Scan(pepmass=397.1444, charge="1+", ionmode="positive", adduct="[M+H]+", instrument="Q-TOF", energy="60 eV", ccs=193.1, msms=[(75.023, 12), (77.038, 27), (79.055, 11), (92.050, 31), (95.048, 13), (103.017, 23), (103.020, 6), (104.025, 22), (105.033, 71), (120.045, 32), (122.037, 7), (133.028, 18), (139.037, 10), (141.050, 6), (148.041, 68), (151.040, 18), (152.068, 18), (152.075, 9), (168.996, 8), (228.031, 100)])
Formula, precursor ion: C18H25N2O6S+. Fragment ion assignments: 228.031 C9H10NO4S+; 148.041 C8H6NO2+; 120.045 C7H6NO+; 105.033 C7H5O+; 92.050 C6H6N+. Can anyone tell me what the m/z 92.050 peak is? C6H6N+. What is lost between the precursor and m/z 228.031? C9H15NO2. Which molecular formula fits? C18H24N2O6S. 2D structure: CNS(=O)(=O)c1cc(C(=O)N2C(C(=O)O)CC3CCCCC32)ccc1OC. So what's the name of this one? 1-[4-methoxy-3-(methylsulfamoyl)benzoyl]-octahydro-1H-indole-2-carboxylic acid.
